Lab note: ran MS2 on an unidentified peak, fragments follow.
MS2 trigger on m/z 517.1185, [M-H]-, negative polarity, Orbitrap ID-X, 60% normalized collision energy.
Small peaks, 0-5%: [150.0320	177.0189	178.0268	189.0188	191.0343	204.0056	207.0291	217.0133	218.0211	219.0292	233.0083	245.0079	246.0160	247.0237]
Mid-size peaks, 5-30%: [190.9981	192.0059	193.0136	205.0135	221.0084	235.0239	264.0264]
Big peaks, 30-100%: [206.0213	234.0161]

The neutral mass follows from [M-H]- as 517.1185 + 1.0073 = 518.1258 Da.
Tolerance 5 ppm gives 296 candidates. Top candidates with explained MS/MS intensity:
C22H27FO11S -0.1 ppm, 100%
C18H18N10O9 -0.1 ppm, 100%
C20H21F3N4O9 -0.6 ppm, 100%
C21H26O15 -2.7 ppm, 100%
Tied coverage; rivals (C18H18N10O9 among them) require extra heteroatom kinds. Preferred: C21H26O15, -2.7 ppm, RDBE 9.
Sub-formulas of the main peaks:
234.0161 C11H6O6-, loss of C10H19O9
221.0084 C10H5O6-, loss of C11H20O9
206.0213 C10H6O5-, loss of C11H19O10
205.0135 C10H5O5-, loss of C11H20O10
192.0059 C9H4O5-, loss of C12H21O10
Substructures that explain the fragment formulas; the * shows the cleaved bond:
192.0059 *Oc1c(O)c(*)c(O)c2ccc(=O)oc12
Final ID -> O=c1ccc2c(O)c(C3OC(CO)C(O)C(O)C3O)c(O)c(OC3OC(CO)C(O)C(O)C3O)c2o1 | C21H26O15
